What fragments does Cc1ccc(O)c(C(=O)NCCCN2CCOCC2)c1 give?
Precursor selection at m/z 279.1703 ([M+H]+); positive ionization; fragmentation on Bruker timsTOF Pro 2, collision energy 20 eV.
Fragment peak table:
- 135.045,9 C8H7O2+
- 145.134,11 C7H17N2O+
- 192.103,100 C11H14NO2+
- 279.171,94 C15H23N2O3+
Collision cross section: 165.0
